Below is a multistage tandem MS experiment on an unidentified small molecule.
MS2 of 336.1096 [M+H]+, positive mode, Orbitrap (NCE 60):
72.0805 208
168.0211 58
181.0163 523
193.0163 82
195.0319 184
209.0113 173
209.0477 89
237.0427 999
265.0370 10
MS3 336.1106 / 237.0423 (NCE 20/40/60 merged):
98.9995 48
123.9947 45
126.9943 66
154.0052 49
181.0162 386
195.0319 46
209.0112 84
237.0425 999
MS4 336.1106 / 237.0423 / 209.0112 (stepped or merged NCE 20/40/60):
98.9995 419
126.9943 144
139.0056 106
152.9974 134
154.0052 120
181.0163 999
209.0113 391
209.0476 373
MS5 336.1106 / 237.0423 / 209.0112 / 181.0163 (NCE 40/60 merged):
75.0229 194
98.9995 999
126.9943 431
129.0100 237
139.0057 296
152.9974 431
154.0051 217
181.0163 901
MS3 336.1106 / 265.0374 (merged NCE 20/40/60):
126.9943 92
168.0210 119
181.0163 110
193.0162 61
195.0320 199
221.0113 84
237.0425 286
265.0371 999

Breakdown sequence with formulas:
C16H19ClN3O3+, minus C5H9NO gives C11H10ClN2O2+, minus C2H4 gives C9H6ClN2O2+, minus CO gives C8H6ClN2O+
C16H19ClN3O3+, minus C4H9N gives C12H10ClN2O3+
formula	C16H18ClN3O3
smiles	c1cc2oc(N3CCOC(C(=O)N4CCCC4)C3)nc2cc1Cl
